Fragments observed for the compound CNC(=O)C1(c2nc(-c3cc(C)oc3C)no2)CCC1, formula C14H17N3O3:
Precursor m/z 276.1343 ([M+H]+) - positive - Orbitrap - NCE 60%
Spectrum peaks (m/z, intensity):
strong (>30%): 58.0285 [C2H4NO+]
medium (5-30%): 112.0753 [C6H10NO+] 84.0804 [C5H10N+] 58.0649 [C3H8N+] 55.0540 [C4H7+]
weak (<5%): 53.0384 [C4H5+] 42.0337 [C2H4N+]
